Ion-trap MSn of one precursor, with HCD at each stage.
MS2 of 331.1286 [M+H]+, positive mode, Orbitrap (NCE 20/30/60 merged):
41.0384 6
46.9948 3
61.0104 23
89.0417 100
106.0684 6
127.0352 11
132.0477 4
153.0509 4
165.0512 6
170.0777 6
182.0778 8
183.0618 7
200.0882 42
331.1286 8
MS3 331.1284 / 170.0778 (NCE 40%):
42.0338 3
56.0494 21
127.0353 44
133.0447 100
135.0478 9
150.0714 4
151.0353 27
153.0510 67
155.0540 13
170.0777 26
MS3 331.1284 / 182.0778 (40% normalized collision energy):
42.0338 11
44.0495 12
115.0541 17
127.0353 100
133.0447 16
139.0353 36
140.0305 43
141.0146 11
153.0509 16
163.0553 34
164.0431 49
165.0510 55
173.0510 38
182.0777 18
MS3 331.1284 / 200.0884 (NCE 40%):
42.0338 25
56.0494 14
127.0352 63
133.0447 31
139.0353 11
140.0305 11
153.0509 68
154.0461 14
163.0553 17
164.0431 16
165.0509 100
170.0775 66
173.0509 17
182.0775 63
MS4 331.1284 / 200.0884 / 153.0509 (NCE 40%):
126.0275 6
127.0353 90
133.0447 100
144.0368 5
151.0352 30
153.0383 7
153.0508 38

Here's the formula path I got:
C15H21F2N2O2S+, minus C6H11NO2S gives C9H10F2N+
C15H21F2N2O2S+, minus C5H11NO2S gives C10H10F2N+
C15H21F2N2O2S+, minus C5H9NOS gives C10H12F2NO+, minus CH5NO gives C9H7F2+
{"formula": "C15H20F2N2O2S", "smiles": "CSCC(C)NC(=O)NC1CCOC1c1ccc(F)c(F)c1"}
